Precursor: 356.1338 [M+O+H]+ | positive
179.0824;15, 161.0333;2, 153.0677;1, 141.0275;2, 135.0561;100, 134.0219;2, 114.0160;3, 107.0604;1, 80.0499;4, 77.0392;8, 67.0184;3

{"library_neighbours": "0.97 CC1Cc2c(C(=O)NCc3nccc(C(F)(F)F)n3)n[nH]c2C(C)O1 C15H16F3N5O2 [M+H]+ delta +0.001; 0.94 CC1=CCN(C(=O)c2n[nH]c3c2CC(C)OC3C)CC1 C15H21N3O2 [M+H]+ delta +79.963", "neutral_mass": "339.1331", "candidate_formulas": "C13H22FNO8 (-3.9 ppm), C17H17N5O3 (-4.5 ppm), C14H20F3NO5 (+6.6 ppm), C12H20F3N5OS (-7.2 ppm); 48 CHNOPSFCl formulas within 10 ppm", "formula": "C17H17N5O3", "fragments": "179.0824 C9H11N2O2+; 135.0561 C7H7N2O+; 80.0499 C5H6N+; 67.0184 C4H3O+", "groups": "amide; pyridine; pyrrolidine; pyrazole", "smiles": "Cn1ncc2c(O)c(C(=O)N3CCC(Oc4ccccn4)C3)cnc21", "instrument": "Bruker timsTOF Pro 2", "collision_energy": "60 eV", "ccs": "178.8"}
